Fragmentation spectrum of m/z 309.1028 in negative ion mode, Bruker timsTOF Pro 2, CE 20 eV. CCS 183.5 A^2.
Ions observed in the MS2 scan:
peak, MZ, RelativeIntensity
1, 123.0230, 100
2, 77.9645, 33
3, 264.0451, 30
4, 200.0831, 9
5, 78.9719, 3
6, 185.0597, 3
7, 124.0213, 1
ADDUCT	[M-H]-
NEUTRAL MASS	310.1100
FORMULA	C13H18N4O3S
FRAGMENTS	264.0451 C11H10N3O3S-, 123.0230 C2H7N2O2S-, 77.9645 NO2S-
NEUTRAL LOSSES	C2H7N (dimethylamine or ethylamine) to 264.0451
GROUPS	methoxy; sulfonamide; benzene ring; imidazole
SMILES	COc1ccc(-c2c[nH]c(CNS(=O)(=O)N(C)C)n2)cc1
NAME	({[4-(4-methoxyphenyl)-1H-imidazol-2-yl]methyl}sulfamoyl)dimethylamine
